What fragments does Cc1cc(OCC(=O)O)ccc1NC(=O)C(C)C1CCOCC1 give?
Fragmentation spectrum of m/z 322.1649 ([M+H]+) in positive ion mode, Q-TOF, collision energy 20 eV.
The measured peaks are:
m/z	Rel. Int.
83.0491	974
95.0858	96
97.0652	799
113.0963	252
141.0915	999
182.0817	326
322.1650	137
